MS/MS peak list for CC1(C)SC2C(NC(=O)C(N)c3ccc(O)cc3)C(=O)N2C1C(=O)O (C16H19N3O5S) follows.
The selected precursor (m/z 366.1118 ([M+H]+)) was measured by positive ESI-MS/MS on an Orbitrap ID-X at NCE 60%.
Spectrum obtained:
peak_mz: 70.065 86.006 107.049 110.059 114.001 114.037 134.060 156.052
Int.: 15 21 11 9 100 27 48 31
assignment: [C4H8N+] - [C7H7O+] - [C4H4NOS+] [C5H8NS+] [C8H8NO+] -
